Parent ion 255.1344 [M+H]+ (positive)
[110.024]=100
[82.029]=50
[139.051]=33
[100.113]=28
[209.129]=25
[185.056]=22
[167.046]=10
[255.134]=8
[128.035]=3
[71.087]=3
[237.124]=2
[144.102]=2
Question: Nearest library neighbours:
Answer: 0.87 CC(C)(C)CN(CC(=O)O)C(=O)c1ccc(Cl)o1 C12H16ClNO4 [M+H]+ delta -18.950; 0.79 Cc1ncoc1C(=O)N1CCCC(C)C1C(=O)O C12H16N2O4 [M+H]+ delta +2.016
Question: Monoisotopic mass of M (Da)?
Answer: 254.1267
Question: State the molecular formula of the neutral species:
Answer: C12H18N2O4
Question: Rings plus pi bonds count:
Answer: 5
Question: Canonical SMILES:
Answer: Cc1ncoc1C(=O)N(CC(=O)O)CC(C)(C)C
Question: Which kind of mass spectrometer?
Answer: Bruker timsTOF Pro 2
Question: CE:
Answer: stepped 20/40/60 eV
Question: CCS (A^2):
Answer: 154.7
